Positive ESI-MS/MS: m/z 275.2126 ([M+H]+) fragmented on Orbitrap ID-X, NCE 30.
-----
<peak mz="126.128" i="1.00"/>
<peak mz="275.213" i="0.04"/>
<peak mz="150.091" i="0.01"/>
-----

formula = C17H26N2O
name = Ropivacaine
smiles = CCCN1CCCCC1C(=O)Nc1c(C)cccc1C
